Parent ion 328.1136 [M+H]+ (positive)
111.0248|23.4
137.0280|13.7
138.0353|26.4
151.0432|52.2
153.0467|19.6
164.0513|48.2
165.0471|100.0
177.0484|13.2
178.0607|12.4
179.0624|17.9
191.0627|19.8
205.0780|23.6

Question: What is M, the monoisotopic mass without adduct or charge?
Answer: 327.1053
Question: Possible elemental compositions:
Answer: C12H23FNO4PS (-1.9 ppm), C14H18FN3O3S (+3.2 ppm), C12H20F2NO5P (+4.9 ppm), C17H14F5N (+5.1 ppm), C9H18F5N3O2S (+7.1 ppm); 57 CHNOPSFCl formulas within 10 ppm
Question: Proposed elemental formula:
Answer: C14H18FN3O3S
Question: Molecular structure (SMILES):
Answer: CS(=O)(=O)NCC1CCN(c2nc3cc(F)ccc3o2)CC1
Question: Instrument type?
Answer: Bruker timsTOF Pro 2
Question: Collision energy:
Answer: 60 eV
Question: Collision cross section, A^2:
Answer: 168.6
